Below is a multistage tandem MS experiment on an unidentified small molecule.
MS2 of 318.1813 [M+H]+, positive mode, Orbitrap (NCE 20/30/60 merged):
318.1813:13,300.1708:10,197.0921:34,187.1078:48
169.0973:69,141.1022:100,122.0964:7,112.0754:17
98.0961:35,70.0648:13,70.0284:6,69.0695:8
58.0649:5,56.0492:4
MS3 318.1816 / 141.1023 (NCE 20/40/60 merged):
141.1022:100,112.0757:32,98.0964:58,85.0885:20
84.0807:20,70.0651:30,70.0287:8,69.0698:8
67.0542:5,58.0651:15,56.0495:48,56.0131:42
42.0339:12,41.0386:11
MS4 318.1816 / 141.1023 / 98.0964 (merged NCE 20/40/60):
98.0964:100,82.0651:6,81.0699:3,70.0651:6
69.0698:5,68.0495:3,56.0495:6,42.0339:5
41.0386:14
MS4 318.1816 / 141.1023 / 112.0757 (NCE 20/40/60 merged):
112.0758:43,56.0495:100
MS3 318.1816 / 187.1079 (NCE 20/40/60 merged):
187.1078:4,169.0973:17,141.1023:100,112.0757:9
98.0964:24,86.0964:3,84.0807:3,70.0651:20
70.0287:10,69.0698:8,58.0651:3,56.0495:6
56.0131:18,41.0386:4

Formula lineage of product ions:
C17H24N3O3+, minus C10H11NO2 gives C7H13N2O+, minus CHNO gives C6H12N+
C17H24N3O3+, minus C10H11NO2 gives C7H13N2O+, minus CH3N gives C6H10NO+
Deduce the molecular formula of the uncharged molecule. C17H23N3O3
Which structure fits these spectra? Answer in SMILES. CCC1(CC)NC(=O)N(CC(=O)Nc2cc(C)cc(C)c2)C1=O
Putative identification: 2-(4,4-diethyl-2,5-dioxoimidazolidin-1-yl)-N-(3,5-dimethylphenyl)acetamide
